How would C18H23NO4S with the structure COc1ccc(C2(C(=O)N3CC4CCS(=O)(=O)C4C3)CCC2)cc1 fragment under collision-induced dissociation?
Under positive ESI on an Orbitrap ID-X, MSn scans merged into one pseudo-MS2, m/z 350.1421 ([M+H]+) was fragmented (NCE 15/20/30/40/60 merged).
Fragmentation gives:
strong (>30%): 133.0648 161.0961
medium (5-30%): 77.0385 79.0542 89.0385 90.0464 91.0542 95.0491 103.0542 105.0699 118.0413 121.0648 147.0804
weak (<5%): 63.0229 78.0464 146.0727
